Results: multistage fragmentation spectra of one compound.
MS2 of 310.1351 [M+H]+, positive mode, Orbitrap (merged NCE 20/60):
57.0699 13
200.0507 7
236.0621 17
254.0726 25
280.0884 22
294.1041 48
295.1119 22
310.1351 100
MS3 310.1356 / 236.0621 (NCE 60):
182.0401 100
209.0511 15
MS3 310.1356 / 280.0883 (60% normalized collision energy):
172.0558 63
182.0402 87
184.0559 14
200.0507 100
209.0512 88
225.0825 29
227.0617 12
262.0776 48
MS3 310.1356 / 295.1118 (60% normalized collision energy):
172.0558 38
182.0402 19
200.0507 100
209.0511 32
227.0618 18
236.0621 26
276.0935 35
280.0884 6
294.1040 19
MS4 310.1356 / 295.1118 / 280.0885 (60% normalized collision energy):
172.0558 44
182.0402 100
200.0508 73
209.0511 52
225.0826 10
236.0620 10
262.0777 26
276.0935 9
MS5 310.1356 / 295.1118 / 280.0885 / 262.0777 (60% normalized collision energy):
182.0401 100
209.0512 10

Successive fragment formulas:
C18H17FN3O+, minus C4H10O gives C14H7FN3+
C18H17FN3O+, minus C2H6 gives C16H11FN3O+
C18H17FN3O+, minus CH3 gives C17H14FN3O+, minus CH3 gives C16H11FN3O+, minus H2O gives C16H9FN3+
- Molecular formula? C18H16FN3O
- Compound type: Isoquinolines and derivatives / Isoquinolones and derivatives
- Predicted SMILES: CC(C)(C)c1nc2c3cc[nH]c(=O)c3c3cc(F)ccc3c2[nH]1
- Identity: Pyridone 6
